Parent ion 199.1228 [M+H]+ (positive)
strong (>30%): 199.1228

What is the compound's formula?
C13H14N2
Instrument:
Orbitrap ID-X
Energy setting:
NCE 20%
